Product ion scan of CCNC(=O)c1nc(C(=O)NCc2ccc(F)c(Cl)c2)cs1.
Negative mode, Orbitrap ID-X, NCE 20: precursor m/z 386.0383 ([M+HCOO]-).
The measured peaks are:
44.998/28.4
268.994/100.0
340.032/27.5 [C14H12ClFN3O2S-]
